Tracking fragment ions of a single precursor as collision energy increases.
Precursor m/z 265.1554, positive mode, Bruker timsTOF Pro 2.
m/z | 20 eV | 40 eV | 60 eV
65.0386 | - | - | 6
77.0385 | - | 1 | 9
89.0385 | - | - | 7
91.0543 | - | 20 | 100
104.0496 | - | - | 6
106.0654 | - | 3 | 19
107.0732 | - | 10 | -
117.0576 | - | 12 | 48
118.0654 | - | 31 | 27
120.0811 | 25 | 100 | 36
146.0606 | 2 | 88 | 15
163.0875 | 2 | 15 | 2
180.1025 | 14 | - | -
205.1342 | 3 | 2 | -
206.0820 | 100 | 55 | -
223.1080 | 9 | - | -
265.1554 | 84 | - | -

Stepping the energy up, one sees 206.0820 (C11H12NO3+) lose its lead to 91.0543 (C7H7+).
ADDUCT	[M+H]+
FORMULA	C14H20N2O3
SMILES	COC(=O)CNc1ccc(C(=O)NC(C)C)cc1C
